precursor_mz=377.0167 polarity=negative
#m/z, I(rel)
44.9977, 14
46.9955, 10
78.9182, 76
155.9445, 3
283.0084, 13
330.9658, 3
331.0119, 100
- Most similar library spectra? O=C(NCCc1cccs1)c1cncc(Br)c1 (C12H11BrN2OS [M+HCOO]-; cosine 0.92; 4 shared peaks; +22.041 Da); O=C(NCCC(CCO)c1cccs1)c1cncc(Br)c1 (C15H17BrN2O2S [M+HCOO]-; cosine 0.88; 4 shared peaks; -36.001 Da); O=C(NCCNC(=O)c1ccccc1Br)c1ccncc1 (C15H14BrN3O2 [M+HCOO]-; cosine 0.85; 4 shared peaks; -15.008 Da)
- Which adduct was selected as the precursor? [M+HCOO]-
- What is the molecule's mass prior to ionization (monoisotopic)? 332.0194
- Which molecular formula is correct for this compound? C12H17BrN2O2S
- Label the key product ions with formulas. 331.0119 C12H16BrN2O2S-; 283.0084 C11H12BrN2O2-; 78.9182 Br-
- Any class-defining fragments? 78.9182 = bromide
- Groups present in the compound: amide, methoxy, thioether, pyridine, aryl bromide
- Elucidated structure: COC(CCSC)CNC(=O)c1cncc(Br)c1
- Which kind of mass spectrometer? Orbitrap ID-X
- Energy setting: merged NCE 15/20/60
